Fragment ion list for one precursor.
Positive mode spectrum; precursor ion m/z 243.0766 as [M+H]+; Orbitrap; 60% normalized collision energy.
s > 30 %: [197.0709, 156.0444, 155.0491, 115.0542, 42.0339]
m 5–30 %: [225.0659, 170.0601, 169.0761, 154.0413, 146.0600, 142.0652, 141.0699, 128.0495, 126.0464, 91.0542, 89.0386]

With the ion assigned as [M+H]+, the free molecule has mass 243.0766 - 1.0073 = 242.0693.
5 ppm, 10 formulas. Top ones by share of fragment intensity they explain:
C5H12ClFN6O2 -0.4 ppm, 87%
C13H10N2O3 +0.7 ppm, 100%
C11H12F2N2S +1.6 ppm, 36%
C6H16ClN4O2P -2.5 ppm, 37%
Peak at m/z 169.0761: consistent with C11H9N2+ from C13H10N2O3, impossible for C5H12ClFN6O2.
Fragment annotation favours C13H10N2O3, with a +0.7 ppm error and RDBE of 10.
Assigned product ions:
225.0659 C13H9N2O2+, loss of water (H2O)
197.0709 C12H9N2O+, loss of formic acid (or H2O + CO) (CH2O2)
169.0761 C11H9N2+, loss of C2H2O3
91.0542 C7H7+, loss of C6H4N2O3
89.0386 C7H5+, loss of C6H6N2O3
Substructure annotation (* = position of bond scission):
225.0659 *C(=O)c1cn(C)nc1-c1coc2ccccc12
197.0709 *c1cn(C)nc1-c1coc2ccccc12
Identified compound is 3-(1-benzofuran-3-yl)-1-methyl-1H-pyrazole-4-carboxylic acid; C13H10N2O3; c1oc2ccccc2c1-c1nn(C)cc1C(=O)O
